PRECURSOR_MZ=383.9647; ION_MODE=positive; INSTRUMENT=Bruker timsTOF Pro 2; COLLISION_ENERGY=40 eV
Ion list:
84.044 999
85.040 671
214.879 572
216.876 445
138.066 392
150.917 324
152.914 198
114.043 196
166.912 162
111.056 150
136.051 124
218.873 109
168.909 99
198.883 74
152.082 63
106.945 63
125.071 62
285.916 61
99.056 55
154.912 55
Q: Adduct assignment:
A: [M+H]+
Q: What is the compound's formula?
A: C11H11Cl2N3O4S2
Q: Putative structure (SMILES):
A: Cc1nnc(C2CN(S(=O)(=O)c3cc(Cl)sc3Cl)CCO2)o1
